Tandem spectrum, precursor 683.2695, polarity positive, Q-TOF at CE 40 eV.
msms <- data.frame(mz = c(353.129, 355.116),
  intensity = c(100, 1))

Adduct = [2M+Na]+
Formula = C18H22N2O2S
